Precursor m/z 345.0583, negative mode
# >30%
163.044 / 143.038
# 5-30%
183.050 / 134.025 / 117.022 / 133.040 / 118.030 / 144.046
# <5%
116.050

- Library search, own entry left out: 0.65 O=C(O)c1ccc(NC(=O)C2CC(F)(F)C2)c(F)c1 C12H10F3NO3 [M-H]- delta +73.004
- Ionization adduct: [M-H]-
- Top-ranked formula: C11H12F2N6O3S
- Report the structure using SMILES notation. Cn1nnc(NS(=O)(=O)c2ccc(NC(=O)C(C)(F)F)cc2)n1
- Instrument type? Bruker timsTOF Pro 2
- Collision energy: 60 eV
- CCS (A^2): 251.5
